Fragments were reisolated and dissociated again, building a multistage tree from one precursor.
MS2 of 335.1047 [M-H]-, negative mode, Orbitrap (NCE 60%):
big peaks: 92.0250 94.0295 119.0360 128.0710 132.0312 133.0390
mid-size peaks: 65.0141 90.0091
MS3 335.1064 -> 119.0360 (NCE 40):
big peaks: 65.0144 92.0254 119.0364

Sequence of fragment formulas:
C17H12FN6O- -(C12H9FN2O)-> C5H3N4-
1. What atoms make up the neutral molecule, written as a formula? C17H13FN6O
2. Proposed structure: Fc1cc(CNc2ncnc3[nH]ncc23)ccc1Oc1cccnc1
